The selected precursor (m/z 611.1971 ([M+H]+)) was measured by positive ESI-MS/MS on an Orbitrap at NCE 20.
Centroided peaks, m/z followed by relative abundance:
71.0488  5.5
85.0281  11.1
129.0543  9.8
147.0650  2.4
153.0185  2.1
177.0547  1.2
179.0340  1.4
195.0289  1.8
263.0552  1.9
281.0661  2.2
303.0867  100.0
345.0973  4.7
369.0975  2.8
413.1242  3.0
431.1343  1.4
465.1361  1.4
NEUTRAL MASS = 610.1898
PRECURSOR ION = C28H35O15+
FRAGMENTS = 303.0867 C16H15O6+; 129.0543 C6H9O3+; 85.0281 C4H5O2+
FORMULA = C28H34O15
RDBE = 12
CLASS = Flavonoid glycosides
NP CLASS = Shikimates and Phenylpropanoids > Flavonoids
GROUPS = ketone, phenol, alcohol, methoxy, glycoside, benzene ring
NAME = Neohesperidin
SMILES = COc1ccc(C2CC(=O)c3c(O)cc(OC4OC(CO)C(O)C(O)C4OC4OC(C)C(O)C(O)C4O)cc3O2)cc1O
MAIN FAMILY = Rutaceae
